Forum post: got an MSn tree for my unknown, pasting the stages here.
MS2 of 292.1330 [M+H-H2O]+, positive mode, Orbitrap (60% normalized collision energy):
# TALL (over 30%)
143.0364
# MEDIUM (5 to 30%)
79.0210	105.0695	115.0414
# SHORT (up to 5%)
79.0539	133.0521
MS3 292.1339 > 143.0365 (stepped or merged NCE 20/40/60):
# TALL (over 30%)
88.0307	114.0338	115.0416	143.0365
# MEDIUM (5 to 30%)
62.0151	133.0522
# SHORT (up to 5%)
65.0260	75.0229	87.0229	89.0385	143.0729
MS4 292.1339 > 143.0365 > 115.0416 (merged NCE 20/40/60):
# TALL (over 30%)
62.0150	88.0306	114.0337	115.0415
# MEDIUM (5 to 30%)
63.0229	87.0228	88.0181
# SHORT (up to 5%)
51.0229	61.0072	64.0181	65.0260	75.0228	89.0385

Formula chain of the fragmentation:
C19H18NO2+ -(C10H13O)-> C9H5NO+ -(CO)-> C8H5N+
Formula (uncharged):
C19H19NO3
Inferred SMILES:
Cc1ccc(C)c(OCCn2cc(C(=O)O)c3ccccc32)c1
